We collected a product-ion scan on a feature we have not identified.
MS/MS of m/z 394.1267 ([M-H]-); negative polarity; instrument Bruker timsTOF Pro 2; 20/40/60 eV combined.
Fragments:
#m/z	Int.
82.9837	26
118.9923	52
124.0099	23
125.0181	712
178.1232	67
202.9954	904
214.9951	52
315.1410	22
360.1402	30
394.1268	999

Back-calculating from [M-H]-, 394.1267 + 1.0073 yields a neutral mass of 395.1340 Da.
Filtering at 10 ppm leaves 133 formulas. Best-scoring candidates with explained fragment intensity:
C18H25N3O3S2 +0.6 ppm, 100%
C15H26FN3O4S2 -2.3 ppm, 100%
C13H20F3N7O2S -2.9 ppm, 100%
Tied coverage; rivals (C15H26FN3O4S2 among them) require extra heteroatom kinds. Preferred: C18H25N3O3S2, +0.6 ppm, RDBE 8.
So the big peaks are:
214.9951 C7H7N2O2S2-, loss of C11H17NO
202.9954 C6H7N2O2S2-, loss of C12H17NO
178.1232 C11H16NO-, loss of C7H8N2O2S2
125.0181 C5H5N2S-, loss of C13H19NO3S
Observed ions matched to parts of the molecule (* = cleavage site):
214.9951 *CCc1nc(NS(C)(=O)=O)sc1C*
178.1232 *N(*)C(=O)C12CC3CC(CC(C3)C1)C2
Thus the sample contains N-[5-(adamantane-1-carbonyl)-4H,5H,6H,7H-[1,3]thiazolo[5,4-c]pyridin-2-yl]methanesulfonamide (C18H25N3O3S2), drawn as CS(=O)(=O)Nc1nc2c(s1)CN(C(=O)C13CC4CC(CC(C4)C1)C3)CC2.
Stereochemistry: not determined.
